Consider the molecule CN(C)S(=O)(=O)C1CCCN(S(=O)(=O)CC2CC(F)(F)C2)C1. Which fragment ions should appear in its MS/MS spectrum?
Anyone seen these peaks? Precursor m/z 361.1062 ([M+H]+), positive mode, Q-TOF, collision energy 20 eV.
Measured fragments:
strong (>30%): 252.087 [C10H16F2NO2S+]
medium (5-30%): 361.106 [C12H23F2N2O4S2+] 254.084 232.081 168.119 146.028 [C5H8NO2S+] 130.033 [C5H8NOS+] 84.081 [C5H10N+]
weak (<5%): 178.034 [C6H9FNO2S+] 167.111 166.103 148.043 [C5H10NO2S+] 85.045 [C5H6F+]
CCS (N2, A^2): 173.6
